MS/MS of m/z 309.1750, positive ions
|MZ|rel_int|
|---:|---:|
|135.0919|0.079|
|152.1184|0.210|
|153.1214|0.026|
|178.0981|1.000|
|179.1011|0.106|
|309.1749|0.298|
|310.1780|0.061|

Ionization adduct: [M+H]+
Formula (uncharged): C15H24N4OS
Assigned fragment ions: 178.0981 C9H12N3O+; 152.1184 C8H14N3+; 135.0919 C8H11N2+
Which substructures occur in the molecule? urea; thioether; pyridine
SMILES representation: CSC1CCC(NC(=O)NCc2cccc(N(C)C)n2)C1
MS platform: Bruker timsTOF Pro 2
Collision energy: 20 eV
Collision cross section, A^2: 177.3
